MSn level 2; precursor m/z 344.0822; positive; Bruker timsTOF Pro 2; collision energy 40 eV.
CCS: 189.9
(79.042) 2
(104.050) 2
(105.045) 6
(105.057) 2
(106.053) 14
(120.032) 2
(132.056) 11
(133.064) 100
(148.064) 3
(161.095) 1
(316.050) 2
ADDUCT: [M+H]+
FORMULA: C15H13N5O3S
FRAGMENTS: 132.056 C7H6N3+, 106.053 C6H6N2+, 105.045 C6H5N2+
SMILES: CCc1noc2ncc(S(=O)(=O)Nc3ccc4cn[nH]c4c3)cc12
